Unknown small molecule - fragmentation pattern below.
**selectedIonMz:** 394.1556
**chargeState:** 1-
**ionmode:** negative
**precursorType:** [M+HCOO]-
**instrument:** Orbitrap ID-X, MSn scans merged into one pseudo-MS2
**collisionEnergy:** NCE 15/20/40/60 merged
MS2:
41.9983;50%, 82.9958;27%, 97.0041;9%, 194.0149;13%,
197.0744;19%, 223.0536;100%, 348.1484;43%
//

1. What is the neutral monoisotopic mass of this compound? 349.1572
2. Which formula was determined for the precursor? C17H24N5O4S-
3. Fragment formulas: 348.1484 C16H22N5O2S-, 223.0536 C10H11N2O2S-, 197.0744 C9H13N2OS-, 82.9958 C4H3S-, 41.9983 CNO-
4. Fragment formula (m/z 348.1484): C16H22N5O2S-
5. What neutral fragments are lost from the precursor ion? CH2O2 (formic acid from the adduct) to 348.1484
6. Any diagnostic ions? 41.9983 = cyanate
7. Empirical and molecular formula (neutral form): C16H23N5O2S
8. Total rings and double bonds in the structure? 8
9. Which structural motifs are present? amide; urea; thiophene; pyrazole
10. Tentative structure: CCCn1nccc1NC(=O)NC(CC)C(=O)NCc1cccs1
